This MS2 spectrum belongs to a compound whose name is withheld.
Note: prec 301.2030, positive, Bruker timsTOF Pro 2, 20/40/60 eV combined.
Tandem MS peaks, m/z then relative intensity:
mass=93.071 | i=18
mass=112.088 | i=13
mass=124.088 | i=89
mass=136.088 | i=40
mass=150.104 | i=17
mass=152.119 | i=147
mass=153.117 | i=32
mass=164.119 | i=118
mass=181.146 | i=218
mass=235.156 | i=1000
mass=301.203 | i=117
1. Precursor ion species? [M+H]+
2. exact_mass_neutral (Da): 300.1950
3. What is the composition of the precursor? C17H25N4O+
4. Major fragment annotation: 235.156 C12H19N4O+; 181.146 C9H17N4+; 152.119 C8H14N3+
5. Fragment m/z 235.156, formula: C12H19N4O+
6. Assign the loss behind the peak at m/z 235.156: C5H6
7. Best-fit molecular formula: C17H24N4O
8. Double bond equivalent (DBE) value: 8
9. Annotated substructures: amide; piperidine
10. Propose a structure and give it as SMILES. CCn1cnnc1C1CCCN(C(=O)C2CC3C=CC2C3)C1
11. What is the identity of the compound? 1-{bicyclo[2.2.1]hept-5-ene-2-carbonyl}-3-(4-ethyl-4H-1,2,4-triazol-3-yl)piperidine
